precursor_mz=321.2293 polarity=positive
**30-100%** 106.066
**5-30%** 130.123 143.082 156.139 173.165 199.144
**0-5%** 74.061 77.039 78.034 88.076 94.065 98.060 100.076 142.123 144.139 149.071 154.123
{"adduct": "[M+H]+", "candidate_formulas": "C17H28N4O2 (+2.5 ppm), C16H32O6 (+6.7 ppm), C14H32N4O2S (-8.0 ppm); 11 CHNOPSFCl formulas within 10 ppm", "formula": "C17H28N4O2", "fragments": "199.144 C10H19N2O2+; 156.139 C9H18NO+; 106.066 C7H8N+", "diagnostic_ions": "100.076 = methylene-morpholinium", "groups": "tertiary amine, urea, pyridine, morpholine", "smiles": "CC(C)CN1CCOC(CNC(=O)NCCc2ccncc2)C1", "instrument": "Bruker timsTOF Pro 2", "collision_energy": "40 eV", "ccs": "170.7"}
